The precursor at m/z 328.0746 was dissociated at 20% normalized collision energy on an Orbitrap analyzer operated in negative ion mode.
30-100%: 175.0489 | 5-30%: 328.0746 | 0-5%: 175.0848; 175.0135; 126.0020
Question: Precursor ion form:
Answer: [M-H]-
Question: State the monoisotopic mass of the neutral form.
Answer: 329.0810
Question: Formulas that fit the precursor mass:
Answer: C16H12FN3O4 (+2.1 ppm), C14H14F3N3OS (+2.8 ppm), C15H17ClFNO4 (-3.5 ppm), C14H17F2N3S2 (-4.0 ppm), C12H16F4NO3P (+4.5 ppm); 36 CHNOPSFCl formulas within 5 ppm
Question: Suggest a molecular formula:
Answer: C14H14F3N3OS
Question: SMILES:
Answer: O=C(NCCn1nc(C(F)(F)F)cc1C1CC1)c1ccsc1
